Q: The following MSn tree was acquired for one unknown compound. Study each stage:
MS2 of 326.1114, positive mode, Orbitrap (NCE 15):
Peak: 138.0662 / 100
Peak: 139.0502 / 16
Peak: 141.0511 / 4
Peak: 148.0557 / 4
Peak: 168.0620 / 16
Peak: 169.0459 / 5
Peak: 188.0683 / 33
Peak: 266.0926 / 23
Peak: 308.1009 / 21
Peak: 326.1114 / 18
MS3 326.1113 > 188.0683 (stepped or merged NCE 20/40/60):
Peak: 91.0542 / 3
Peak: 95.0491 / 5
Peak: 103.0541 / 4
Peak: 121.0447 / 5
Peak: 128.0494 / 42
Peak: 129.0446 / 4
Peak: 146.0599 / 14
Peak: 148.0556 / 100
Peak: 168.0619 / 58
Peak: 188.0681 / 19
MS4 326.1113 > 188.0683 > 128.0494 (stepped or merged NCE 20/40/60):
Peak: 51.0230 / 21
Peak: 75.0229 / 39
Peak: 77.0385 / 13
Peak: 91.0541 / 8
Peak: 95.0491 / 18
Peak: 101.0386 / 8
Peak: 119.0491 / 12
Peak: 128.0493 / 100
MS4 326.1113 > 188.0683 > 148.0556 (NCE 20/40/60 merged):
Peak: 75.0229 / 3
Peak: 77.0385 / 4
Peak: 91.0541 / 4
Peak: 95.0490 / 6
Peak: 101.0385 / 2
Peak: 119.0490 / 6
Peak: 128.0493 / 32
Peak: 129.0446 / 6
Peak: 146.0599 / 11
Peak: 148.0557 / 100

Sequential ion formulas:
C15H15F3N3O2+ -(C6H6N2O2)-> C9H9F3N+ -(F3H3)-> C9H6N+
C15H15F3N3O2+ -(C6H6N2O2)-> C9H9F3N+ -(F2H2)-> C9H7FN+
Precursor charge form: [M+H]+
Q: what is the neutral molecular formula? C15H14F3N3O2
Structure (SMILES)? Cc1cnc(C(=O)NC(CO)c2ccccc2C(F)(F)F)cn1
